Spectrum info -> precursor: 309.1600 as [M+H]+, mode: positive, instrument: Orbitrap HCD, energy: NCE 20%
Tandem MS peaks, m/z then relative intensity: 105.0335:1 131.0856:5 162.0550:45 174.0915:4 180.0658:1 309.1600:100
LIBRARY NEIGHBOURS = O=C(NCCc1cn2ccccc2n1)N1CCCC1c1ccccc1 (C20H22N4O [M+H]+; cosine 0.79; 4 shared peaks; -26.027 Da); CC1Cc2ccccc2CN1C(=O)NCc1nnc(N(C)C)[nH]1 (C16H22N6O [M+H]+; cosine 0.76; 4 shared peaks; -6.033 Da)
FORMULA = C19H20N2O2
PRECURSOR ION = C19H21N2O2+
FRAGMENTS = 174.0915 C11H12NO+, 162.0550 C9H8NO2+, 131.0856 C10H11+
SMILES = O=C(c1cccc2c1OCCN2)N1CCC(c2ccccc2)C1
